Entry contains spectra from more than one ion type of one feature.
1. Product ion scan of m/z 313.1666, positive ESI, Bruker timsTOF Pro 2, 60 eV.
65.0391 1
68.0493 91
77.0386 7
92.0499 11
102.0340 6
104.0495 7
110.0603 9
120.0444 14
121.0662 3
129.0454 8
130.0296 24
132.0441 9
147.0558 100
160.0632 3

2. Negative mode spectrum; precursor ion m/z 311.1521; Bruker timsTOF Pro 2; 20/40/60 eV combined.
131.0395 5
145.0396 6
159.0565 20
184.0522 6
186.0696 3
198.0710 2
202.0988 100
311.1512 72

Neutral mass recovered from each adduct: 312.1593 from 313.1666 as [M+H]+, 312.1594 from 311.1521 as [M-H]-.
Question: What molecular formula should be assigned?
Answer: C17H20N4O2
Question: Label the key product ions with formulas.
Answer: from the [M+H]+ precursor, 147.0558 C8H7N2O+, 130.0296 C8H4NO+, 120.0444 C7H6NO+, 92.0499 C6H6N+, 68.0493 C4H6N+
Question: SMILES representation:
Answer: CCN(Cc1nc2ccccc2c(=O)[nH]1)Cc1c(C)noc1C
